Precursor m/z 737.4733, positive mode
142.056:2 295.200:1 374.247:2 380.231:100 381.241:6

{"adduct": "[2M+Na]+", "formula": "C21H31N3O2", "fragments": "380.231 C21H31N3NaO2+", "instrument": "Bruker timsTOF Pro 2", "collision_energy": "20 eV", "ccs": "271.4"}
